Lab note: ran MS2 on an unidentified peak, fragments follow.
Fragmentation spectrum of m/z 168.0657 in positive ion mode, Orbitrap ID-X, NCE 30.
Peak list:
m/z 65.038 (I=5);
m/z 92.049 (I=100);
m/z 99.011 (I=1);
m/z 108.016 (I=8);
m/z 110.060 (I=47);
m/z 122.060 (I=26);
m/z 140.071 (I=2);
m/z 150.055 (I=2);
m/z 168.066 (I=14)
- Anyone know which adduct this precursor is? [M+H]+
- Monoisotopic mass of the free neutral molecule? 167.0582
- State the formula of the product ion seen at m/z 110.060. C6H8NO+
- Molecular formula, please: C8H9NO3
- What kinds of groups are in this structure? carboxylic acid; methoxy; pyridine
- Structural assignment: COc1cc(C)cnc1C(=O)O
